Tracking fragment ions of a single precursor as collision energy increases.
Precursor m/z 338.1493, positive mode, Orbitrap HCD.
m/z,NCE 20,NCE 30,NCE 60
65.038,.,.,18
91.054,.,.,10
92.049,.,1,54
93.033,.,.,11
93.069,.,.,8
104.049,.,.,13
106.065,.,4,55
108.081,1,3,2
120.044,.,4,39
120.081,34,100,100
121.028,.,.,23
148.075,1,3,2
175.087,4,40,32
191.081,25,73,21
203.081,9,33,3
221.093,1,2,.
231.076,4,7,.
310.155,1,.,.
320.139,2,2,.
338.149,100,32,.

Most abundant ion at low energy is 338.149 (C19H20N3O3+); at high energy it is 120.081 (C8H10N+).
Question: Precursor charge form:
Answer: [M+H]+
Question: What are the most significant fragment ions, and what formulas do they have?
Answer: 203.081 C11H11N2O2+, 191.081 C10H11N2O2+, 175.087 C10H11N2O+, 120.081 C8H10N+, 120.044 C7H6NO+, 106.065 C7H8N+, 104.049 C7H6N+, 93.033 C6H5O+
Question: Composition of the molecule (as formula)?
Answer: C19H19N3O3
Question: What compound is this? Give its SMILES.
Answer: CCc1nnc(-c2cccc(OCC(=O)Nc3ccccc3C)c2)o1
